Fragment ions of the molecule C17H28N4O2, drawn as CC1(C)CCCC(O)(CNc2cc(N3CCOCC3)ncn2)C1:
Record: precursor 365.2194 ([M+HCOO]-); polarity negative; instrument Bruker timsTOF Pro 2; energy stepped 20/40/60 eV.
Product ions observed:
above 30% of base peak: 124.0510; 319.2133 [C17H27N4O2-]
5-30%: 179.0934 [C8H11N4O-]; 193.1087 [C9H13N4O-]
below 5%: 301.2035 [C17H25N4O-]; 365.2217
CCS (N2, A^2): 204.9
